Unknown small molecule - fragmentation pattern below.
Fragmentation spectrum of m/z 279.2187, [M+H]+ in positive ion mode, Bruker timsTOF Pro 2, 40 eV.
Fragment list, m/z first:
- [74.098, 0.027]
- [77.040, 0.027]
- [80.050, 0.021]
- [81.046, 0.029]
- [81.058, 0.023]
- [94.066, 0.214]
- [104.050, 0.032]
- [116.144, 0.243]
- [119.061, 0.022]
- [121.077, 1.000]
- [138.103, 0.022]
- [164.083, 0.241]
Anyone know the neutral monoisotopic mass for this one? 278.2107. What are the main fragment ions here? 164.083 C8H10N3O+; 121.077 C7H9N2+; 116.144 C7H18N+; 104.050 C7H6N+; 94.066 C6H8N+. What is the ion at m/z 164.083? C8H10N3O+. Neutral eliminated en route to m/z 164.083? C7H17N. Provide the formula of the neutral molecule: C15H26N4O. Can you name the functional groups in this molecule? urea, pyrazole. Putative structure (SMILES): CC(C)CN(C(=O)NC1CCc2[nH]ncc2C1)C(C)C.
